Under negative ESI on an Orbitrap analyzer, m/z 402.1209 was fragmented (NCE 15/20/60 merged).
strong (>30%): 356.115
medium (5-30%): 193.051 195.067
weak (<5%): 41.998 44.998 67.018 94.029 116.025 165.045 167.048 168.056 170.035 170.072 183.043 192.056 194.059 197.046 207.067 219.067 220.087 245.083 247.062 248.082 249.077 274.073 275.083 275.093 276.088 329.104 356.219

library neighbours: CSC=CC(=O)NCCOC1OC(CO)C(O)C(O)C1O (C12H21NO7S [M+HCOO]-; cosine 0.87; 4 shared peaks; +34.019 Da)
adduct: [M+HCOO]-
formula: C20H15N5O2
fragments: 356.115 C20H14N5O2-; 167.048 C10H5N3-
smiles: c1nn(Cc2ccco2)c2nc(-c3cccnc3)cc(C(=O)NCC#C)c12
